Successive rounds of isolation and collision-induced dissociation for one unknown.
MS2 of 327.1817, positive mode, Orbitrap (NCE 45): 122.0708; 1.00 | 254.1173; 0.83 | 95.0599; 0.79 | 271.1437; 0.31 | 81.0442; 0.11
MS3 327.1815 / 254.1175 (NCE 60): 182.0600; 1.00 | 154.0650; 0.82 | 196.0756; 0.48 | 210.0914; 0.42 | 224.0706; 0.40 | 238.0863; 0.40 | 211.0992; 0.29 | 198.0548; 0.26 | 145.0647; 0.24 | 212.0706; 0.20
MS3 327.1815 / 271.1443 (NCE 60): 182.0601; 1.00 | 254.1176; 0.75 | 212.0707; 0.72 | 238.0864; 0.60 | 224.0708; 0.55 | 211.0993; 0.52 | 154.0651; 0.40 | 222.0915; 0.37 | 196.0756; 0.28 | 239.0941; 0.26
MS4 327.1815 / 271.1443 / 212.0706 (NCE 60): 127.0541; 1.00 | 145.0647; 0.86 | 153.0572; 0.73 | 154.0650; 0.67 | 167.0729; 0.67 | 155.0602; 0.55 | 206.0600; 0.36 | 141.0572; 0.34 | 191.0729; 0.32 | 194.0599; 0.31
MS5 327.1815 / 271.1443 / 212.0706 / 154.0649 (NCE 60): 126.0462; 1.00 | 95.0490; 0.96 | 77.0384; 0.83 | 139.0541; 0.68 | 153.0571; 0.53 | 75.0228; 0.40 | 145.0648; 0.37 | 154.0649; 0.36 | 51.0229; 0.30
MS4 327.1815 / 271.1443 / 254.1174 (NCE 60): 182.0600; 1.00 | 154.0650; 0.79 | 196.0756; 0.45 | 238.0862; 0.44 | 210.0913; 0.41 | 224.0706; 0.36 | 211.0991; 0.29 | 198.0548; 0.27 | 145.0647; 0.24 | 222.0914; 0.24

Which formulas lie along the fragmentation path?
C18H23N4O2+, minus C2H4N2 gives C16H19N2O2+, minus C3H9N gives C13H10NO2+, minus C2H2O2 gives C11H8N+
C18H23N4O2+, minus C2H4N2 gives C16H19N2O2+, minus H3N gives C16H16NO2+
What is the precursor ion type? [M+H]+
Determine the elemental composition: C18H22N4O2
Resolved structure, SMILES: CNc1nc(C)cc(C(=O)N2CCCCc3c(OC)cccc32)n1
